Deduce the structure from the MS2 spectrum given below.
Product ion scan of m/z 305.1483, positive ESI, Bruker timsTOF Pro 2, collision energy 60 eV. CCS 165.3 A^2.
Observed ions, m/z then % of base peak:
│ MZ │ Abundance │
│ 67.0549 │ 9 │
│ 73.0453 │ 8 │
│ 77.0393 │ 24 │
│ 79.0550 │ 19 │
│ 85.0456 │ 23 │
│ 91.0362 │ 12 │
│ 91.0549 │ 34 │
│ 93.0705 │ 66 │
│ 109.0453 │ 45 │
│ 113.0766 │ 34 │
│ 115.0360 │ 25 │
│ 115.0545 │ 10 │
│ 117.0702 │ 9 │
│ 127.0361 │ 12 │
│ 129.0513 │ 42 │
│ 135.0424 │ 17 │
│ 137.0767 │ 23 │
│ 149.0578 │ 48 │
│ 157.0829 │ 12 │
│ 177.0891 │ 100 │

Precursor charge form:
[M+H]+
Identify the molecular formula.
C14H19F3N2O2
SMILES:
NC(=O)C1(C(=O)N2C3CCC2CC(CC(F)(F)F)C3)CC1
